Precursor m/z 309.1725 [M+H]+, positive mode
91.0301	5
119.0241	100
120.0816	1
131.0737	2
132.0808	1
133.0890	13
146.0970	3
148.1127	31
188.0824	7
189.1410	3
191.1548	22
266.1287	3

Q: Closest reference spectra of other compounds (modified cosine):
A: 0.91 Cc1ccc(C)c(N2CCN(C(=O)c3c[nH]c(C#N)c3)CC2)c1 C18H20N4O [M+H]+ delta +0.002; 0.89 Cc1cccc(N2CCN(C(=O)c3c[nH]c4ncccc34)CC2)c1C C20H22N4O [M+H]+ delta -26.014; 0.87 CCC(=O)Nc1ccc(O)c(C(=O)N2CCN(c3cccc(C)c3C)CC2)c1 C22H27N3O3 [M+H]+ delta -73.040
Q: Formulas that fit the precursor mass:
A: C14H26ClFN2O2 (-4.7 ppm), C18H20N4O (+4.9 ppm), C18H28S2 (+6.4 ppm), C13H20F4N4 (+9.1 ppm); 24 CHNOPSFCl formulas within 10 ppm
Q: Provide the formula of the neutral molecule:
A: C18H20N4O
Q: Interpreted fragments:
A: 191.1548 C12H19N2+, 148.1127 C10H14N+, 119.0241 C6H3N2O+
Q: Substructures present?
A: amide; aniline nitrogen; nitrile; benzene ring; piperazine
Q: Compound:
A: 4-[4-(2,3-dimethylphenyl)piperazine-1-carbonyl]-1H-pyrrole-2-carbonitrile
Q: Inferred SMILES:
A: Cc1cccc(N2CCN(C(=O)c3c[nH]c(C#N)c3)CC2)c1C
Q: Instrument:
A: Bruker timsTOF Pro 2
Q: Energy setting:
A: 40 eV
